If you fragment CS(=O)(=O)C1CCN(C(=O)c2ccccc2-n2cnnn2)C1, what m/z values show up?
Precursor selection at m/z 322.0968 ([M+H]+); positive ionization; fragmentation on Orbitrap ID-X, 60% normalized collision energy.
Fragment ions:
(145.040,1000)
(90.034,448)
(117.045,364)
(174.066,316)
(81.033,125)
(70.065,78)
(132.044,68)
(163.050,57)
